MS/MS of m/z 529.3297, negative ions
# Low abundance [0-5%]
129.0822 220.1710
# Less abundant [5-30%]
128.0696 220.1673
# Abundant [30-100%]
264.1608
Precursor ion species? [2M-H]-. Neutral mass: 265.1678. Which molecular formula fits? C15H23NO3. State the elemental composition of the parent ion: C30H45N2O6-. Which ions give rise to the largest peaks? 264.1608 C15H22NO3-. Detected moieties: carboxylic acid; amide; piperidine. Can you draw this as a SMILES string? CC1CCC(=CC(=O)N2CCCC(C(=O)O)C2)CC1. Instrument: Bruker timsTOF Pro 2. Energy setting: 20/40/60 eV combined. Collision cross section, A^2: 233.2.
